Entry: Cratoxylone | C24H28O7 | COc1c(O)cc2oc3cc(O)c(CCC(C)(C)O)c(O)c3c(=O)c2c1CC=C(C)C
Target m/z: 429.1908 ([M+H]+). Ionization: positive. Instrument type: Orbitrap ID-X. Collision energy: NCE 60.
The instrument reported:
Abundant: 355.1175, 337.1071, 299.0553, 297.0398, 284.0320, 271.0604
Less abundant: 325.0709, 322.0838, 319.0962, 311.0553, 307.0604, 293.0450, 285.0395, 277.0866, 272.0684, 243.0656
